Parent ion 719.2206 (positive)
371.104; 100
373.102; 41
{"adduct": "[2M+Na]+", "formula": "C17H18ClFN4O", "instrument": "Bruker timsTOF Pro 2", "collision_energy": "20/40/60 eV combined", "ccs": "252.1"}
